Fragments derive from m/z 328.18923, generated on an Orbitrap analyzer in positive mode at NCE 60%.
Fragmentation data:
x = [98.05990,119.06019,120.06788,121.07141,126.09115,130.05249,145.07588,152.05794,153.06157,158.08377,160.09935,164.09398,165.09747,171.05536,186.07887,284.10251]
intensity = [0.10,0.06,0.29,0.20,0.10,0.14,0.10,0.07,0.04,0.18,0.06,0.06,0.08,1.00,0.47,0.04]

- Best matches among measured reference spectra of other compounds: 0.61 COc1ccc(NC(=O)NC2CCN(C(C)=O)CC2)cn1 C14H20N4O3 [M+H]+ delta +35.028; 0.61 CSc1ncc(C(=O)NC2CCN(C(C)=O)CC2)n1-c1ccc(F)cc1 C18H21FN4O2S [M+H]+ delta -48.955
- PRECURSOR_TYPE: [M]+
- What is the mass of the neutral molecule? 328.1899
- Which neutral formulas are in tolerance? C18H24N4O2 (-0.4 ppm), C10H28N6O4S (+1.5 ppm), C15H30F2O3S (+4.3 ppm); 16 CHNOPSFCl formulas within 5 ppm
- Which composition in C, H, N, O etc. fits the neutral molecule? C18H24N4O2
- Write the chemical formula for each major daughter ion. 186.07887 C11H10N2O+, 171.05536 C10H7N2O+, 158.08377 C10H10N2+, 130.05249 C8H6N2+, 120.06788 C7H8N2+
